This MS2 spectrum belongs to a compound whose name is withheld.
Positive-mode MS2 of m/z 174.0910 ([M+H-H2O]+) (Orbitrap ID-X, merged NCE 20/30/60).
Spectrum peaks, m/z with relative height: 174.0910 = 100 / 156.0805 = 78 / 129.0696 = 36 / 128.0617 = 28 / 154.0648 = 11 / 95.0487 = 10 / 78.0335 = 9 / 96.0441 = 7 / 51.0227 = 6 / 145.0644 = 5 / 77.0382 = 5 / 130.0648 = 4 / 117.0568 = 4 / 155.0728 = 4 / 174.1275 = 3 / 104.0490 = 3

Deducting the [M+H-H2O]+ adduct from the precursor gives 174.0910 + 17.0033 = 191.0943 Da.
5 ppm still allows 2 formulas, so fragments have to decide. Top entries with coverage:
C11H13NO2 -1.8 ppm, 95%
Of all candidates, C11H13NO2 explains the product ions best (-1.8 ppm, RDBE 6).
Key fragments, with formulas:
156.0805 C11H10N+, loss of water (H2O)
145.0644 C10H9O+, loss of CH3N
129.0696 C10H9+, loss of CH3NO
128.0617 C10H8+, loss of CH4NO
95.0487 C6H7O+, loss of C5H5N
77.0382 C6H5+, loss of C5H7NO; phenyl
51.0227 C4H3+, loss of C7H9NO
Formula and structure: C11H13NO2; O=C(O)c1ccccc1N1CCCC1
